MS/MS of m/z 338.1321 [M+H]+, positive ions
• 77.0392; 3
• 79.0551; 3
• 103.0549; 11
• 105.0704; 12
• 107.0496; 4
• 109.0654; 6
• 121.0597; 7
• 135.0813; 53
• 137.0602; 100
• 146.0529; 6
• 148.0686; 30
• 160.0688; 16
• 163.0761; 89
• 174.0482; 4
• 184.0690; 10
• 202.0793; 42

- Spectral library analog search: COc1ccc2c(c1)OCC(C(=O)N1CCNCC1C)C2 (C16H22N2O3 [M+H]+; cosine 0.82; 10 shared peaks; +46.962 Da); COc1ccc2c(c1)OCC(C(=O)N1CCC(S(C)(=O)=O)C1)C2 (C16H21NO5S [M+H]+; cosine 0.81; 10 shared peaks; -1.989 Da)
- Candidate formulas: C13H24ClF4NS (-1.7 ppm), C16H17F2N3O3 (+3.0 ppm), C14H14F3N7 (-4.3 ppm), C11H20FN5O4S (+8.4 ppm), C22H15N3O (+9.8 ppm); 58 CHNOPSFCl formulas within 10 ppm
- Elemental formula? C16H17F2N3O3
- Exercise: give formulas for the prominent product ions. 202.0793 C8H10F2N3O+; 160.0688 C6H8F2N3+; 148.0686 C5H8F2N3+; 137.0602 C8H9O2+; 105.0704 C8H9+
- Connectivity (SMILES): COc1ccc2c(c1)OCC(C(=O)Nc1cnn(CC(F)F)c1)C2
- Instrument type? Bruker timsTOF Pro 2
- CE: 40 eV
- CCS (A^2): 181.6
